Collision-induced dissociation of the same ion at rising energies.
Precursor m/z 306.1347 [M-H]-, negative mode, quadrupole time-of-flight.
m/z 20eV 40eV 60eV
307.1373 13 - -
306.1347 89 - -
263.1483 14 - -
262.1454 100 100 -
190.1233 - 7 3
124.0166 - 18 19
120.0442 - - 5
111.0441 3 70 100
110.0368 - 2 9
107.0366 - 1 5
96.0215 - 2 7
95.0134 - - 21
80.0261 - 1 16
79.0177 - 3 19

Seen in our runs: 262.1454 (C15H20NO3-) tops the low-energy scan, 111.0441 (C6H7O2-) tops the high-energy scan.
1. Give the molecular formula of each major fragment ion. 262.1454 C15H20NO3-; 124.0166 C6H4O3-; 111.0441 C6H7O2-; 95.0134 C5H3O2-; 80.0261 C5H4O-; 79.0177 C5H3O-
2. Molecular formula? C16H21NO5
3. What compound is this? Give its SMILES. c1(COC)ccc(C(=O)N2C(C(=O)O)CC3CCCCC32)o1
